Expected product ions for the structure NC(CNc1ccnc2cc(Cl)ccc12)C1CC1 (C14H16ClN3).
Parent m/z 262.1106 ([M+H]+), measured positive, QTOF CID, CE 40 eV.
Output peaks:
strong (>30%): 203.0377
medium (5-30%): 163.0195 177.0348 179.0380 191.0384 245.0853
weak (<5%): 156.0693 168.0705 169.0765 193.0533 202.0425 229.0536
